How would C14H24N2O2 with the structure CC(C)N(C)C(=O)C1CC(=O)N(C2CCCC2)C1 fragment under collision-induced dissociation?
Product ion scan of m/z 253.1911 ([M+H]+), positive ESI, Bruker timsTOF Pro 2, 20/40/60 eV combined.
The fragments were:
strong (>30%): 98.097 [C6H12N+] 156.103 [C8H14NO2+] 185.129 [C9H17N2O2+] 253.192 [C14H25N2O2+]
medium (5-30%): 114.056 [C5H8NO2+] 143.083 [C6H11N2O2+] 86.061 [C4H8NO+]
weak (<5%): 84.045 [C4H6NO+] 128.108 [C7H14NO+] 74.098 [C4H12N+]
